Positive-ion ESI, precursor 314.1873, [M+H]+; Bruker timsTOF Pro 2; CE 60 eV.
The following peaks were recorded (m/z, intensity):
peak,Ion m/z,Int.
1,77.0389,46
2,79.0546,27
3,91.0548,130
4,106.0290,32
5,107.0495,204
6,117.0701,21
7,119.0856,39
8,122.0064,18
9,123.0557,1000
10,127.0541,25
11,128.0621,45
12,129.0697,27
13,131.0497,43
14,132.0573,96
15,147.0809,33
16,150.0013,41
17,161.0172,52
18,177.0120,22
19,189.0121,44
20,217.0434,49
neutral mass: 313.1790
formula: C18H23N3O2
fragments: 132.0573 C7H6N3+, 123.0557 C6H7N2O+, 107.0495 C7H7O+, 91.0548 C7H7+, 77.0389 C6H5+
diagnostic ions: 91.0548 = benzyl/tropylium, 77.0389 = phenyl
smiles: CCOc1ccc(C2CCCN2C(=O)c2cc(C)n(C)n2)cc1
